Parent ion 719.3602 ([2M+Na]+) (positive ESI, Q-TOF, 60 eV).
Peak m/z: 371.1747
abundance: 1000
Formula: C19H25FN2O3. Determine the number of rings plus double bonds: 8.
